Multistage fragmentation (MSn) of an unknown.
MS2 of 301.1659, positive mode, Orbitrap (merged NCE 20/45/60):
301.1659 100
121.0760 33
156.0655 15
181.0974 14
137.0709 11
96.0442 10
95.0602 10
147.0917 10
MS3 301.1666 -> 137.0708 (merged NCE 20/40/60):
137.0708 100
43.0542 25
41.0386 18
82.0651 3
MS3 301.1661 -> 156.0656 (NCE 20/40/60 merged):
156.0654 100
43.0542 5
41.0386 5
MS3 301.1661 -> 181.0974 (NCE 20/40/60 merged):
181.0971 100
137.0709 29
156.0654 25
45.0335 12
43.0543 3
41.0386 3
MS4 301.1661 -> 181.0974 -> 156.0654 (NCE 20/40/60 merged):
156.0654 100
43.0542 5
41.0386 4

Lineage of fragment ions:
C16H21N4O2+ -(C9H12N2O)-> C7H9N2O+
C16H21N4O2+ -(C7H8N2)-> C9H13N2O2+
{"adduct": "[M+H]+", "formula": "C16H20N4O2", "smiles": "CC(C)c1cc(C(=O)N2CCN(c3ccccn3)CC2)no1"}
